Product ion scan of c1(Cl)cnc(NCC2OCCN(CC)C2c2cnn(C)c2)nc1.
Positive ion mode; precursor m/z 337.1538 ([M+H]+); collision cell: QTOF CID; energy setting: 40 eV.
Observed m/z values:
strong, above 30% of base peak: 72.0812 [C4H10N+] 109.0764 [C6H9N2+] 125.0712 [C6H9N2O+] 142.0168 [C5H5ClN3+]
medium, 5-30%: 95.0607 [C5H7N2+] 136.0873 [C7H10N3+] 151.1105 156.0327 [C6H7ClN3+] 167.1053 196.1447 [C10H18N3O+]
weak, below 5%: 137.0717 [C7H9N2O+] 137.1074 [C8H13N2+]
Ion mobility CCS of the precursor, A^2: 180.3
